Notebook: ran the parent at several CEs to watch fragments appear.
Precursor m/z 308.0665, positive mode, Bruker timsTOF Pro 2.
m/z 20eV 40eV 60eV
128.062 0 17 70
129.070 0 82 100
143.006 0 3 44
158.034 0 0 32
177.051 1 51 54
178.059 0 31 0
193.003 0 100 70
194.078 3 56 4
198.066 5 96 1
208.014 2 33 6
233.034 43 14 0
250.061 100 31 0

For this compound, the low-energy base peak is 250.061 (C11H12ClF3N+) and the high-energy base peak is 129.070 (C10H9+).
1. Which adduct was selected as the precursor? [M+H]+
2. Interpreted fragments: 250.061 C11H12ClF3N+; 233.034 C11H9ClF3+; 194.078 C11H10F2N+; 193.003 C8H5ClF3+; 178.059 C11H8F2+; 177.051 C11H7F2+; 143.006 C7H5ClF+; 129.070 C10H9+
3. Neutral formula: C13H13ClF3NO2
4. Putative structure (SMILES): O=C(CO)NCC1(c2cc(C(F)(F)F)ccc2Cl)CC1
